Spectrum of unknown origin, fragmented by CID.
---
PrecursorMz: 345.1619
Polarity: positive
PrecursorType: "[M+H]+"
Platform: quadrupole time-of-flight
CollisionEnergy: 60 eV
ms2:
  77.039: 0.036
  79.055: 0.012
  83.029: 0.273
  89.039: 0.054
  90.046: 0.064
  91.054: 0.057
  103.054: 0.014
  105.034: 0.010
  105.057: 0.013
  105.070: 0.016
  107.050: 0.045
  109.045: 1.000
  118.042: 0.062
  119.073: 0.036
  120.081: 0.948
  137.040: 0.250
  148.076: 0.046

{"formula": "C19H21FN2O3", "groups": "amide; tertiary amine; benzene ring; aryl fluoride", "smiles": "CNC(=O)c1ccc(CN(C)Cc2cc(F)cc3c2OCOC3)cc1"}
